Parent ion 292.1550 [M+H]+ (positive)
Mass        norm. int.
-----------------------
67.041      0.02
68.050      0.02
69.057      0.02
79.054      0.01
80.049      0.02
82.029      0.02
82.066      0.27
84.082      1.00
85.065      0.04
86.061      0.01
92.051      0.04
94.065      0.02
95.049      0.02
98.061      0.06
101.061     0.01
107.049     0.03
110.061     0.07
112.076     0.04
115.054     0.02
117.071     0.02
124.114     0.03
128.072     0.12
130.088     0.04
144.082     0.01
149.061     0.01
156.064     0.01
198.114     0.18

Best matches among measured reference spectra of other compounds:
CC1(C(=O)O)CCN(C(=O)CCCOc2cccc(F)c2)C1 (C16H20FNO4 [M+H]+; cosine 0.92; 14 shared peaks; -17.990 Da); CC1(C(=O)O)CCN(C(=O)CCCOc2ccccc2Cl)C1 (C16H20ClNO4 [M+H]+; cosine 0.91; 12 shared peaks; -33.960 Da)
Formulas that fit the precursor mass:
C16H21NO4 (+2.3 ppm), C6H20ClF2N9 (-7.2 ppm), C7H20F3N7S (+8.3 ppm), C16H22ClN3 (-8.6 ppm); 17 CHNOPSFCl formulas within 10 ppm
Based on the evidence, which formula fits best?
C16H21NO4
Which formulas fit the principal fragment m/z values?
198.114 C10H16NO3+; 128.072 C6H10NO2+; 110.061 C6H8NO+; 84.082 C5H10N+; 82.066 C5H8N+
Structure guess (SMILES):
CC1(C(=O)O)CCN(C(=O)CCCOc2ccccc2)C1
Putative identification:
3-methyl-1-(4-phenoxybutanoyl)pyrrolidine-3-carboxylic acid
Instrument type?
Bruker timsTOF Pro 2
Energy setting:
60 eV
Collision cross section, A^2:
170.5
